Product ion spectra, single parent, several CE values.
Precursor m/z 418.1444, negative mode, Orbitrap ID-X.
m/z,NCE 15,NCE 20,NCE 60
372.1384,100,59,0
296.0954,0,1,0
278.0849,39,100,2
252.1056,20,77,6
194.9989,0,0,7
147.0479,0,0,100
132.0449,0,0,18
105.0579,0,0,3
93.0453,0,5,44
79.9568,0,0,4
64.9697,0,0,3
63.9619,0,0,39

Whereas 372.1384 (C19H22N3O3S-) is the most intense fragment under gentle conditions, 147.0479 (C6H11O2S-) prevails under harsh ones.
- Which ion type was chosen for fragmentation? [M+HCOO]-
- Formula: C19H23N3O3S
- Connectivity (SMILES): O=C(Nc1cccnc1)Nc1cccc(CS(=O)(=O)C2CCCCC2)c1
